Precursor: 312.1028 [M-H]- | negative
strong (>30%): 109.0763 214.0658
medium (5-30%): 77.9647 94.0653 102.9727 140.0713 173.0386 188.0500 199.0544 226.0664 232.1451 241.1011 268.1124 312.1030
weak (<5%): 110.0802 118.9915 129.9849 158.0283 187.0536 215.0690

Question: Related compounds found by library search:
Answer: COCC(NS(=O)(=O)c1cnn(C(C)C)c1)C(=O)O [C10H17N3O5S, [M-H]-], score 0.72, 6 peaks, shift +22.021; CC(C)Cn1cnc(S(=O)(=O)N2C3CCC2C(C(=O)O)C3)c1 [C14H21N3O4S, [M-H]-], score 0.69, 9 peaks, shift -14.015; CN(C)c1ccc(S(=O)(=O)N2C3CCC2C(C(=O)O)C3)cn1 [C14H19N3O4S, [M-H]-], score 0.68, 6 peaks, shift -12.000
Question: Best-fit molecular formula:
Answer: C13H19N3O4S
Question: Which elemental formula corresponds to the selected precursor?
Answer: C13H18N3O4S-
Question: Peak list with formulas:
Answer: 214.0658 C8H12N3O2S-, 199.0544 C8H11N2O2S-, 173.0386 C6H9N2O2S-, 140.0713 C7H10NO2-, 109.0763 C6H9N2-
Question: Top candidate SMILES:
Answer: O=S(=O)(c1cnn(C(C)C)c1)N1C2CCC1C(C(=O)O)C2
Question: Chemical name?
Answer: 7-{[1-(propan-2-yl)-1H-pyrazol-4-yl]sulfonyl}-7-azabicyclo[2.2.1]heptane-2-carboxylic acid
Question: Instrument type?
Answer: Bruker timsTOF Pro 2
Question: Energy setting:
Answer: 40 eV
Question: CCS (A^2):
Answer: 167.6
